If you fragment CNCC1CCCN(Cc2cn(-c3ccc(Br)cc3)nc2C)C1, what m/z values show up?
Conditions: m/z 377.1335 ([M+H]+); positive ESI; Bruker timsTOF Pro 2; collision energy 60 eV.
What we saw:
peaks <- data.frame(mz_values = c(68.049, 102.047, 128.049, 129.058, 141.069, 142.077, 143.074, 154.950, 155.061, 169.076, 180.966, 181.959, 207.976, 249.003),
  intensity_values = c(3, 23, 12, 98, 8, 4, 20, 15, 15, 100, 5, 4, 15, 28),
  assignment = c("C4H6N+", NA, NA, NA, NA, NA, NA, "C6H4Br+", "C10H7N2+", "C11H9N2+", NA, NA, NA, "C11H10BrN2+"))
